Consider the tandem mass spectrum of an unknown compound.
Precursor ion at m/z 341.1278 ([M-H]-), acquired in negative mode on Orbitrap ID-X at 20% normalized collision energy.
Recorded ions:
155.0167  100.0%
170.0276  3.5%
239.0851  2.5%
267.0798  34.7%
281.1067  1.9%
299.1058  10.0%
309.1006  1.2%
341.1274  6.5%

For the [M-H]- case the neutral comes to 341.1278 + 1.0073 = 342.1351 Da.
Accurate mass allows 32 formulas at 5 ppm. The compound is C14H22N4O4S (-3.2 ppm, 6 rings plus double bonds).
Interpretation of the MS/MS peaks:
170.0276 C7H8NO2S-, loss of C7H13N3O2
155.0167 C7H7O2S-, loss of C7H14N4O2
Candidate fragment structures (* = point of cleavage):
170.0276 *NS(=O)(=O)c1ccc(C)cc1
155.0167 *S(=O)(=O)c1ccc(C)cc1
What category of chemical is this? Organic acids and derivatives > Carboxylic acids and derivatives > Amino acids, peptides, and analogues
The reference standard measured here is Tame, C14H22N4O4S, COC(=O)C(CCCN=C(N)N)NS(=O)(=O)c1ccc(C)cc1.
